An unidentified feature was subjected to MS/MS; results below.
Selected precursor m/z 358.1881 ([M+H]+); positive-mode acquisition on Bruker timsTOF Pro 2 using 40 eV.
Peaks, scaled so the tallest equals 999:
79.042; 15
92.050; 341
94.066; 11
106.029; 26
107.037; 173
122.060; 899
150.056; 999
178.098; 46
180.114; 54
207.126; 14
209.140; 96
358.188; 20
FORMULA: C18H23N5O3
SMILES: COc1cncc(C(=O)N2CCC(c3cc(O)nc(N(C)C)n3)C2)c1C
